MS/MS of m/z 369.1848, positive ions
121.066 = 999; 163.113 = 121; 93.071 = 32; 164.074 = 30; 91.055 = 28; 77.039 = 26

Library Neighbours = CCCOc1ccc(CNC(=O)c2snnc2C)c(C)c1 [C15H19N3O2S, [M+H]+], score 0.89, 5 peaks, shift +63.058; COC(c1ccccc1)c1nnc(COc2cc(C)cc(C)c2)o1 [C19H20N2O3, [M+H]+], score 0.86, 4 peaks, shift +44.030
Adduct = [M+H]+
Formula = C18H28N2O4S
Precursor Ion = C18H29N2O4S+
Fragments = 163.113 C11H15O+; 121.066 C8H9O+; 93.071 C7H9+
Diagnostic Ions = 91.055 = benzyl/tropylium, 77.039 = phenyl
Groups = sulfone, urea, benzene ring
Smiles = Cc1ccc(CNC(=O)NC2CCC(C)S(=O)(=O)C2)c(OC(C)C)c1
Instrument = Bruker timsTOF Pro 2
Collision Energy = 40 eV
Ccs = 260.1
